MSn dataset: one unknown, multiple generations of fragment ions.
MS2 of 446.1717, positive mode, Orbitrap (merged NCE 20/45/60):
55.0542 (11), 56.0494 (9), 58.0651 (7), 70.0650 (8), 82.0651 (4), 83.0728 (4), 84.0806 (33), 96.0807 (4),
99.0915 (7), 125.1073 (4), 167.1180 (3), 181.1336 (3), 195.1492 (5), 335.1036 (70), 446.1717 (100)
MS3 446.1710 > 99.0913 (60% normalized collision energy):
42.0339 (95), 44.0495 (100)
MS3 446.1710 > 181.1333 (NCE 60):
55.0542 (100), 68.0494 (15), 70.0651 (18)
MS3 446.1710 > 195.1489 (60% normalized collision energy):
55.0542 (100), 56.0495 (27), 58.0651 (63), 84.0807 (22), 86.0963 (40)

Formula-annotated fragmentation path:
C20H27F3N3O3S+ -(C15H16F3NO3S)-> C5H11N2+
C20H27F3N3O3S+ -(C10H10F3NO2S)-> C10H17N2O+
C20H27F3N3O3S+ -(C9H8F3NO2S)-> C11H19N2O+
Adduct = [M+H]+
Formula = C20H26F3N3O3S
Smiles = O=C1C(N2CCCN(S(=O)(=O)c3ccccc3C(F)(F)F)CC2)CCN1CC1CC1
